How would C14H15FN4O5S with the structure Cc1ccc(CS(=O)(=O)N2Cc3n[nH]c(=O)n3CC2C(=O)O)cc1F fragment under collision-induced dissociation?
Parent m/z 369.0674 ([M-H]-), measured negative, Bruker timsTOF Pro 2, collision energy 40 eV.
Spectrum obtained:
228.0505=0.50 (C10H11FNO2S-)
187.0233=0.12 (C8H8FO2S-)
183.0526=0.32 (C6H7N4O3-)
139.0629=1.00 (C5H7N4O-)
137.0473=0.03 (C5H5N4O-)
123.0619=0.37 (C8H8F-)
104.9889=0.19
97.0281=0.10
77.9780=0.05 (CH2O2S-)
63.9624=0.02 (O2S-)
CCS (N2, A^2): 180.0
